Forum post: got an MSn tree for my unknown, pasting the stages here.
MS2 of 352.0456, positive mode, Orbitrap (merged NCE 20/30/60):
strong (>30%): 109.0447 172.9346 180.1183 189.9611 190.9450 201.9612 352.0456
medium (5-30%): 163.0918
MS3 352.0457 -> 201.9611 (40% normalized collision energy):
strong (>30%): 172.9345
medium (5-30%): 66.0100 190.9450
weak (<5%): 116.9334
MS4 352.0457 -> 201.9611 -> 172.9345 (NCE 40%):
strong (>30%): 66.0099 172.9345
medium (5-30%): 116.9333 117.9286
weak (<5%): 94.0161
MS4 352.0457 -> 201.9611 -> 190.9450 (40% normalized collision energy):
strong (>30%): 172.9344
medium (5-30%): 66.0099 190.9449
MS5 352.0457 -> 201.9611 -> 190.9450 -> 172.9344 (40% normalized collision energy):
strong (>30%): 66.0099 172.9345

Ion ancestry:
C15H16BrFN3O+ -(C10H11F)-> C5H5BrN3O+ -(CH3N)-> C4H2BrN2O+
Which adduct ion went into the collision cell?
[M+H]+
Molecular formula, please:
C15H15BrFN3O
SMILES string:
O=C(c1[nH]ncc1Br)N1CCCC1Cc1cccc(F)c1
